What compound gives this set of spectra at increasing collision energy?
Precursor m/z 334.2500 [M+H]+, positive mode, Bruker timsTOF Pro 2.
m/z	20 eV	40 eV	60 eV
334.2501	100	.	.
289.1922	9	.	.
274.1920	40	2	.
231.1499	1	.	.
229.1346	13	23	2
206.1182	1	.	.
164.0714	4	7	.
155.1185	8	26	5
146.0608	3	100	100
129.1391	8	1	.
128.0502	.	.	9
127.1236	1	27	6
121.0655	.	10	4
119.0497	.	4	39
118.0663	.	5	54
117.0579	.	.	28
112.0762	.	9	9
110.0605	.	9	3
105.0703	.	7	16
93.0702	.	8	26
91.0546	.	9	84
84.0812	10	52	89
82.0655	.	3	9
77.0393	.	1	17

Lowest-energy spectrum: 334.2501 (C19H32N3O2+) on top. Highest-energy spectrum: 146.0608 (C9H8NO+) on top.
Key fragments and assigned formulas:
274.1920 C16H24N3O+; 229.1346 C14H17N2O+; 155.1185 C8H15N2O+; 146.0608 C9H8NO+; 127.1236 C7H15N2+; 121.0655 C8H9O+; 119.0497 C8H7O+; 118.0663 C8H8N+
Elemental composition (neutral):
C19H31N3O2
Write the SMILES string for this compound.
CC(C)OCc1ccccc1CNC(=O)N1CCCC(N(C)C)C1
Identify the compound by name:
3-(dimethylamino)-N-({2-[(propan-2-yloxy)methyl]phenyl}methyl)piperidine-1-carboxamide
